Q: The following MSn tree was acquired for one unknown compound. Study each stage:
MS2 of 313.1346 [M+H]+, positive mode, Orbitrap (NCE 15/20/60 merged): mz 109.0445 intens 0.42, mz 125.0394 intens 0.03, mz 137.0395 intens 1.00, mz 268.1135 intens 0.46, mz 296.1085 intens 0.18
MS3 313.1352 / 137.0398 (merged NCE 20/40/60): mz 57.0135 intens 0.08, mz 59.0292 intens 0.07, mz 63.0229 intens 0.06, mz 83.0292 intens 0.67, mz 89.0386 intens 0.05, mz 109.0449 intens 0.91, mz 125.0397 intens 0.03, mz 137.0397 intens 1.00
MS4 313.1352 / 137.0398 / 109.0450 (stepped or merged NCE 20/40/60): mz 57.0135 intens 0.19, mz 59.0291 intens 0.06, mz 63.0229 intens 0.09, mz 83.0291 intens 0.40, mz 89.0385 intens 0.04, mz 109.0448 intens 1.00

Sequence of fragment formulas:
C18H18FN2O2+, minus C10H12N2O gives C8H6FO+, minus CO gives C7H6F+
1. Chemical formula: C18H17FN2O2
2. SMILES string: Cc1cc(F)ccc1C(=O)N1Cc2ccccc2CC1C(N)=O
